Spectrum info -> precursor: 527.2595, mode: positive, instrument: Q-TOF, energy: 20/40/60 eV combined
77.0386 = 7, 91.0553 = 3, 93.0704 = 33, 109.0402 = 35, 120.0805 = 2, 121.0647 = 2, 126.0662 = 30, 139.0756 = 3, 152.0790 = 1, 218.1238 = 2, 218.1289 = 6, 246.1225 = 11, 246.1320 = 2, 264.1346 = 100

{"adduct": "[2M+H]+", "formula": "C13H17N3O3", "fragments": "264.1346 C13H18N3O3+, 246.1225 C13H16N3O2+, 126.0662 C5H8N3O+, 109.0402 C5H5N2O+, 93.0704 C7H9+", "groups": "carboxylic acid; amide; pyrazole", "name": "rac-(1R,5R,6S)-6-(4-methyl-1H-pyrazole-3-amido)bicyclo[3.2.0]heptane-3-carboxylic acid", "smiles": "C1(C(=O)O)CC2CC(NC(=O)c3n[nH]cc3C)C2C1"}
